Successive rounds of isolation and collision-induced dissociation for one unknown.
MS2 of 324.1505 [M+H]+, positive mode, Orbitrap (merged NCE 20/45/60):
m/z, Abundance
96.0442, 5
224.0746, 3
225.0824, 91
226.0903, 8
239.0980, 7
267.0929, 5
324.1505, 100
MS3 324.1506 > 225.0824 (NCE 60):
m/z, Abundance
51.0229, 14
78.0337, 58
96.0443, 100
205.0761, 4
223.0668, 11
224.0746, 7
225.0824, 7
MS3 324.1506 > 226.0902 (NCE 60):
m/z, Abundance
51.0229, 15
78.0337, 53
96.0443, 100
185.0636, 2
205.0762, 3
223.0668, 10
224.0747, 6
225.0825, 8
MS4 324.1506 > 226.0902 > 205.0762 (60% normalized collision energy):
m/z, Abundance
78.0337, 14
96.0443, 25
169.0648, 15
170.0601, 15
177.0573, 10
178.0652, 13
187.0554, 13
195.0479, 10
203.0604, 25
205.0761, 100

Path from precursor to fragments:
C19H19FN3O+ -(C5H9NO)-> C14H10FN2+
C19H19FN3O+ -(C5H8NO)-> C14H11FN2+ -(FH2)-> C14H9N2+
- Which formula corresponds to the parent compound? C19H18FN3O
- Translate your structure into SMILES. O=C(CCc1c(-c2ccc(F)cc2)nc2ccccn12)NC1CC1
